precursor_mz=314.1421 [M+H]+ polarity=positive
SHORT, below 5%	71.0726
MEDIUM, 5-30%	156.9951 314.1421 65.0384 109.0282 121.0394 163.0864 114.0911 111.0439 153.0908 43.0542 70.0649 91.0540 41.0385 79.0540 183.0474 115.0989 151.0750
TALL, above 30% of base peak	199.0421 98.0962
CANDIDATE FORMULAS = C15H23NO4S (+0.1 ppm), C18H20ClN3 (+0.8 ppm), C8H23N7O2S2 (-2.0 ppm); 16 CHNOPSFCl formulas within 5 ppm
FORMULA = C15H23NO4S
SMILES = CCCOc1ccc(S(=O)(=O)N2CC(C)OC(C)C2)cc1
INSTRUMENT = Orbitrap ID-X, MSn scans merged into one pseudo-MS2
COLLISION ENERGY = NCE 20/30/40/60 merged
